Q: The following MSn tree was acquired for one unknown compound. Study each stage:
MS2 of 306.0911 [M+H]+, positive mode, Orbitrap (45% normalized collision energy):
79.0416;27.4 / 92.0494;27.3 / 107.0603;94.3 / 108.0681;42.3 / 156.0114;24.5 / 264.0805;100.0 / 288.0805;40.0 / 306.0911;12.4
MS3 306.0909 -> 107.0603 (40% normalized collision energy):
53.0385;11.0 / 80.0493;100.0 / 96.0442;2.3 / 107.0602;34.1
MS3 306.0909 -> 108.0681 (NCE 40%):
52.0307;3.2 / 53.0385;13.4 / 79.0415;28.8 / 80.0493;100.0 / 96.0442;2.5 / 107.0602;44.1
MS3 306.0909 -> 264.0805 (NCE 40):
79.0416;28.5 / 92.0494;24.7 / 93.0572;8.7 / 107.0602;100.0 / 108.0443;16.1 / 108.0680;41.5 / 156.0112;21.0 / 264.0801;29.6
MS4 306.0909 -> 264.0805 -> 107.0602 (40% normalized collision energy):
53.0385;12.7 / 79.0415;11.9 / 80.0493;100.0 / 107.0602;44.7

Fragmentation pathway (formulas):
C14H16N3O3S+ -(C8H9NO3S)-> C6H7N2+
C14H16N3O3S+ -(C8H8NO3S)-> C6H8N2+
C14H16N3O3S+ -(C2H2O)-> C12H14N3O2S+ -(C6H7NO2S)-> C6H7N2+
FORMULA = C14H15N3O3S
SMILES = CC(=O)Nc1ccc(S(=O)(=O)NCc2cccnc2)cc1
